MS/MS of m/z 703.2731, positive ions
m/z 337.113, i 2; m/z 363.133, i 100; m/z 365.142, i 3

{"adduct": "[2M+Na]+", "formula": "C19H20N2O4", "fragments": "363.133 C19H20N2NaO4+", "instrument": "Bruker timsTOF Pro 2", "collision_energy": "20 eV", "ccs": "265.1"}
